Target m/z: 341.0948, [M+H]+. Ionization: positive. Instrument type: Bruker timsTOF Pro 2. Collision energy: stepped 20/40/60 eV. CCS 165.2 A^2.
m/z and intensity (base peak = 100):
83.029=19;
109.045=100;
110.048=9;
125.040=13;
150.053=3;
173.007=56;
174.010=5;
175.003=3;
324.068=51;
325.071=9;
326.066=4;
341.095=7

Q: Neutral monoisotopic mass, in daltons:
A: 340.0869
Q: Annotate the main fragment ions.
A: 324.068 C13H14F4NO2S+, 173.007 C7H6FO2S+, 109.045 C7H6F+
Q: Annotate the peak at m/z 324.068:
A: C13H14F4NO2S+
Q: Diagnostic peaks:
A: 109.045 = fluorobenzyl
Q: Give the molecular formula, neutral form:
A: C13H16F4N2O2S
Q: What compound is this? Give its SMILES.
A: C1CC(C(F)(F)F)N(S(=O)(=O)c2cccc(C)c2F)CC1N
